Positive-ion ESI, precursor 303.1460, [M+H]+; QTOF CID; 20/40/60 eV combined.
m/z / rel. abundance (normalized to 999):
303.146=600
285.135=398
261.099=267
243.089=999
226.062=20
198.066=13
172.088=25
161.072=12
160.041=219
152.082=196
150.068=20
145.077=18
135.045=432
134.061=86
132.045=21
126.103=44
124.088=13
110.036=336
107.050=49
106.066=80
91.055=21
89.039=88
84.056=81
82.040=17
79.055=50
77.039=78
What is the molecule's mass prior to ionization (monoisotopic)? 302.1379. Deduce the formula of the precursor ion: C15H19N4O3+. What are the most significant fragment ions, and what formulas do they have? 285.135 C15H17N4O2+; 243.089 C12H11N4O2+; 135.045 C8H7O2+. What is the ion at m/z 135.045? C8H7O2+. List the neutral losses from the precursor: H2O (water) to 285.135. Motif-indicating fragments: 77.039 = phenyl. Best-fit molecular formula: C15H18N4O3. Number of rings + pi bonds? 9. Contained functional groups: carboxylic acid; urea; benzene ring; pyrazole. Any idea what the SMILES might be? CC(C)n1cc(NC(=O)NCc2cccc(C(=O)O)c2)cn1.
